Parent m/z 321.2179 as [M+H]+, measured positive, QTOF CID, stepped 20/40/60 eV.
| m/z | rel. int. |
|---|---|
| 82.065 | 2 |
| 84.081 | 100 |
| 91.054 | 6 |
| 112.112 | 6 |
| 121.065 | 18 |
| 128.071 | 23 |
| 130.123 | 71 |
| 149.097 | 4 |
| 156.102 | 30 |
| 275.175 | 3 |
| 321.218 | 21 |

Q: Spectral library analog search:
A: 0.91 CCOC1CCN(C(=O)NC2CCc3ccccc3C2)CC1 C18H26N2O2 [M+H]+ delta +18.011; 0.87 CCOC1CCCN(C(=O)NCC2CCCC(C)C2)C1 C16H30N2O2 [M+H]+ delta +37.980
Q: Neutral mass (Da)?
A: 320.2100
Q: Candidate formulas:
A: C15H29FN2O4 (-1.6 ppm), C18H28N2O3 (+2.0 ppm), C16H33O4P (-3.2 ppm), C13H29ClN6O (+4.6 ppm), C16H27F3N2O (+9.6 ppm); 15 CHNOPSFCl formulas within 10 ppm
Q: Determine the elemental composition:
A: C18H28N2O3
Q: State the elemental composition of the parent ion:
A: C18H29N2O3+
Q: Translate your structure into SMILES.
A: CCOC1CCN(C(=O)NC(C)Cc2cccc(OC)c2)CC1
Q: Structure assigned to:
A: 4-ethoxy-N-[1-(3-methoxyphenyl)propan-2-yl]piperidine-1-carboxamide
